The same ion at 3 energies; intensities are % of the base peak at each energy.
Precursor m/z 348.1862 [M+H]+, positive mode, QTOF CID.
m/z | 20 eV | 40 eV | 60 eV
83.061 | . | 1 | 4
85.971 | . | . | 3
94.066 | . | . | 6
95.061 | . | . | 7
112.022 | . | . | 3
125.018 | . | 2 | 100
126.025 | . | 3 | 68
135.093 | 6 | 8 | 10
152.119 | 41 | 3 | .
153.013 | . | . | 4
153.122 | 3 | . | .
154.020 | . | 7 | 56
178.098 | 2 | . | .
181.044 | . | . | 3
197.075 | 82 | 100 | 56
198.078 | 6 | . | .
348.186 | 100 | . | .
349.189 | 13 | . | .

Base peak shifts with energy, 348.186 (C17H26N5OS+) first, then 125.018 (C5H5N2S+) at the top of the ramp.
Q: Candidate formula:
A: C17H25N5OS
Q: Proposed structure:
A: Cc1nc(CC(C)C)c(NC(=O)N2CCCC2c2cnn(C)c2)s1
